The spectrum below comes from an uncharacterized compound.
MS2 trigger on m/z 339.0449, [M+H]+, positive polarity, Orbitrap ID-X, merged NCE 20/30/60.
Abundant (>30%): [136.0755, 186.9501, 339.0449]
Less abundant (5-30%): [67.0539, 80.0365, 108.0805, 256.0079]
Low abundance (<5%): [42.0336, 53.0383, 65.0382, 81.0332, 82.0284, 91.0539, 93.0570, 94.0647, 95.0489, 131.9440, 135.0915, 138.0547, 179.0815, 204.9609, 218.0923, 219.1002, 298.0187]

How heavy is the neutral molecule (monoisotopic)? 338.0378. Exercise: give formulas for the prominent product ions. 256.0079 C9H11BrN3O+, 186.9501 C5H4BrN2O+, 179.0815 C9H11N2O2+, 136.0755 C8H10NO+, 108.0805 C7H10N+, 82.0284 C4H4NO+, 80.0365 C4H4N2+. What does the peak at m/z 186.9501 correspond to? C5H4BrN2O+. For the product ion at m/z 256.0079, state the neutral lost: C4H5NO. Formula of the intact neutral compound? C13H15BrN4O2. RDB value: 8. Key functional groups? amide, pyrrolidine, pyrazole, aryl bromide. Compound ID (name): 5-[1-(4-BROMO-1-METHYL-1H-PYRAZOLE-5-CARBONYL)PYRROLIDIN-2-YL]-3-METHYL-1,2-OXAZOLE. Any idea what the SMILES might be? Cc1cc(C2CCCN2C(=O)c2c(Br)cnn2C)on1.
